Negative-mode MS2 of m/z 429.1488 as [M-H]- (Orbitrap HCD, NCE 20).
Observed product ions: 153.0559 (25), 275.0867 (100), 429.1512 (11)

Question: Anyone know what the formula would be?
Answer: C22H26N2O5S
Question: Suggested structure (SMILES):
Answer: CN(Cc1ccccc1)S(=O)(=O)c1ccc(NC(=O)C2CCCCC2C(=O)O)cc1
